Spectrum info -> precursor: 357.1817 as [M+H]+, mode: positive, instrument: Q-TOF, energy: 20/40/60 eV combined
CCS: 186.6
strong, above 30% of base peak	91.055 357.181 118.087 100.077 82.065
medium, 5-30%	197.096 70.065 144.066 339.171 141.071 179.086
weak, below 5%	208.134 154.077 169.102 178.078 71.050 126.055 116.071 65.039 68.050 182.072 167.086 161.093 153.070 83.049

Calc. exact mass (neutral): 356.1736. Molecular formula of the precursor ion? C20H25N2O4+. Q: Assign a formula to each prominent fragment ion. 197.096 C14H13O+, 118.087 C5H12NO2+, 100.077 C5H10NO+, 91.055 C7H7+, 82.065 C5H8N+. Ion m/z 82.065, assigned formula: C5H8N+. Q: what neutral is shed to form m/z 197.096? C6H12N2O3. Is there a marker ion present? 91.055 = benzyl/tropylium; 70.065 = pyrrolinium (proline/pyrrolidine immonium). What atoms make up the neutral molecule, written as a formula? C20H24N2O4. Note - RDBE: 10. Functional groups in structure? alcohol, urea, benzene ring, pyrrolidine. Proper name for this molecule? N-{[3-(benzyloxy)phenyl]methyl}-3-hydroxy-3-(hydroxymethyl)pyrrolidine-1-carboxamide. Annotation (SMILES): O=C(NCc1cccc(OCc2ccccc2)c1)N1CCC(O)(CO)C1.
